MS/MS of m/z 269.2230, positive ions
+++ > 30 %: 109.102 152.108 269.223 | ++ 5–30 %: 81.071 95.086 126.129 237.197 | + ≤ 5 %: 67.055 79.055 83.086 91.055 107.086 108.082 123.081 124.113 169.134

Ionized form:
[M+H]+
Theoretical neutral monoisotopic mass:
268.2151
Formulas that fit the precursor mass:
C15H28N2O2 (+2.4 ppm), C8H25FN8O (+8.2 ppm)
Elemental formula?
C15H28N2O2
Report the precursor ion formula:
C15H29N2O2+
Deduced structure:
COCC(NC(=O)N1CC2CCCCC2C1)C(C)C
Which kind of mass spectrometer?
Bruker timsTOF Pro 2
CE:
20/40/60 eV combined
Collision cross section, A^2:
167.3
